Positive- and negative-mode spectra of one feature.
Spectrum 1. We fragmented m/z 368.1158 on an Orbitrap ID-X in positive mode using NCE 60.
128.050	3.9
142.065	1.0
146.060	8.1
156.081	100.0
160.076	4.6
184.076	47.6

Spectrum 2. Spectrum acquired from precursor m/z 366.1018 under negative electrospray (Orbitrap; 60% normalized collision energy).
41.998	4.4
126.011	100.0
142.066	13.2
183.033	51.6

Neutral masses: 367.1085 from 368.1158 as [M+H]+; 367.1091 from 366.1018 as [M-H]-.
{"formula": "C20H18ClN3O2", "fragments": "from the [M-H]- precursor, 183.033 C8H8ClN2O-; 142.066 C10H8N-; 126.011 C6H5ClN-; 41.998 CNO-", "smiles": "O=C(CCc1ccc2ccccc2n1)NCC(=O)Nc1ccc(Cl)cc1"}
